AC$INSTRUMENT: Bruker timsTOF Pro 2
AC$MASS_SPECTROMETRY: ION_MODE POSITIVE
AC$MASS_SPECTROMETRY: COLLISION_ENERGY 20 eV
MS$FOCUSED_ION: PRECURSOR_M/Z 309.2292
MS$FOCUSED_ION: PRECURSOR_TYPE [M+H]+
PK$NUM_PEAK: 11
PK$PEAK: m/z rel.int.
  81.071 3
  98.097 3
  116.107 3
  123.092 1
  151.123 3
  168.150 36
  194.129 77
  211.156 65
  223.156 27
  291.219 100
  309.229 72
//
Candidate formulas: C13H29FN4O3 (-1.4 ppm), C16H28N4O2 (+2.3 ppm), C15H33ClN2O2 (-3.7 ppm), C11H26F2N8 (-9.5 ppm); 10 CHNOPSFCl formulas within 10 ppm
Formula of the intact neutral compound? C16H28N4O2
Note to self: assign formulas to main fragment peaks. 291.219 C16H27N4O+, 223.156 C11H19N4O+, 211.156 C10H19N4O+, 194.129 C10H16N3O+, 168.150 C9H18N3+, 116.107 C6H14NO+
What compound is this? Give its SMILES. Cc1c(CCCNC(=O)NCCC2(O)CCC2)c(C)nn1C
